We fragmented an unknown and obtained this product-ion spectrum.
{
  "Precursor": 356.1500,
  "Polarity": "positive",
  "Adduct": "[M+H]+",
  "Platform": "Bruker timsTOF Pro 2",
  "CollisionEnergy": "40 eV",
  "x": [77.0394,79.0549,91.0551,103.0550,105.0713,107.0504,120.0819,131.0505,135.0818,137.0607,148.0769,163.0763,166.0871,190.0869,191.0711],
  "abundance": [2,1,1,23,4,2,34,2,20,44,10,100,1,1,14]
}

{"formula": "C20H21NO5", "smiles": "COc1ccc2c(c1)OCC(C(=O)NCC(C(=O)O)c1ccccc1)C2"}
